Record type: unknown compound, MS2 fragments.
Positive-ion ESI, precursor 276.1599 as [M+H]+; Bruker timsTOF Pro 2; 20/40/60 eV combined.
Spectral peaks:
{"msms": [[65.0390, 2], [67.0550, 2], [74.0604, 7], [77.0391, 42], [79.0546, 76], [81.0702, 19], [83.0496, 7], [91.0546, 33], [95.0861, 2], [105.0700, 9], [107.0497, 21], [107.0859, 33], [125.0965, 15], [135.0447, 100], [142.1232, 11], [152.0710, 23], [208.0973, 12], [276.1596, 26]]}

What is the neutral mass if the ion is [M+H]+? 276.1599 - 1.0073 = 275.1526 Da.
Entry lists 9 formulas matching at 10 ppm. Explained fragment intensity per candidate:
C9H21N7OS -0.7 ppm, 100%
C16H21NO3 +1.7 ppm, 100%
C11H22ClN5O +4.9 ppm, 75%
C10H22N5O2P +5.5 ppm, 76%
C9H18FN7O2 +7.4 ppm, 73%
Equal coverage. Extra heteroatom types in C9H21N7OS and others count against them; C16H21NO3 stands (+1.7 ppm, RDBE 7).
Formulas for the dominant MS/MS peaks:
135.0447 C8H7O2+, loss of C8H15NO
107.0859 C8H11+, loss of C8H11NO3
91.0546 C7H7+, loss of C9H15NO3
79.0546 C6H7+, loss of C10H15NO3
77.0391 C6H5+, loss of C10H17NO3; phenyl
Here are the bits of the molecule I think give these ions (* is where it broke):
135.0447 *C(=O)c1cc(C)ccc1O
91.0546 *c1ccc(C)cc1*
The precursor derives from N-(2-cyclopropyloxan-4-yl)-2-hydroxy-5-methylbenzamide (C16H21NO3), SMILES Cc1ccc(O)c(C(=O)NC2CCOC(C3CC3)C2)c1.
